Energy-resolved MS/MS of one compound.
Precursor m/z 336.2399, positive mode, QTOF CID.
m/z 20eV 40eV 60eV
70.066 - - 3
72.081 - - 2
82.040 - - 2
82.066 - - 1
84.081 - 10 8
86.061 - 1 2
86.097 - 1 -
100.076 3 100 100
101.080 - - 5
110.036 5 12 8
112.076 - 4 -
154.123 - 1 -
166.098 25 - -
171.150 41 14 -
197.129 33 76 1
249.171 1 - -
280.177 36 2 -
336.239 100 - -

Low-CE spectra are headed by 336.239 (C17H30N5O2+); high-CE spectra are headed by 100.076 (C5H10NO+).
Q: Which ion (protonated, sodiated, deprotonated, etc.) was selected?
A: [M+H]+
Q: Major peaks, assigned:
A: 280.177 C13H22N5O2+; 197.129 C10H17N2O2+; 171.150 C9H19N2O+; 166.098 C8H12N3O+; 110.036 C4H4N3O+; 100.076 C5H10NO+; 84.081 C5H10N+
Q: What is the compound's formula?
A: C17H29N5O2
Q: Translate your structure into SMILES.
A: CC(C)(C)n1cc(NC(=O)N2CCC(CN3CCOCC3)C2)cn1
